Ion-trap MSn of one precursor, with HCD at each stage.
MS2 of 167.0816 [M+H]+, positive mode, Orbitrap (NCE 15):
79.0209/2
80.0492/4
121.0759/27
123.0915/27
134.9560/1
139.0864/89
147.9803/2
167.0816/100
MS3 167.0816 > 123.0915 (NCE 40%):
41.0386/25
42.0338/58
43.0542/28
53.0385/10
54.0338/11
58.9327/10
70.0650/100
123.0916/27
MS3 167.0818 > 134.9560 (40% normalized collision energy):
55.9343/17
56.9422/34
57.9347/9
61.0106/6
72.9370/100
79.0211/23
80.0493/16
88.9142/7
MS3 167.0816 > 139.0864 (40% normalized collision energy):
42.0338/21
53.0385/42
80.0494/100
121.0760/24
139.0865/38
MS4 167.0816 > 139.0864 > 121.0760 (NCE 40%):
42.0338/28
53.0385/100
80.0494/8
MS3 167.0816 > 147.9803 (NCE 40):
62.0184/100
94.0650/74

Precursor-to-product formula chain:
C8H11N2O2+ -(CO2)-> C7H11N2+
C8H11N2O2+ -(CO)-> C7H11N2O+ -(H2O)-> C7H9N2+
{"formula": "C8H10N2O2", "class": "Diazines", "smiles": "Cc1nc(C)c(C(=O)O)nc1C"}
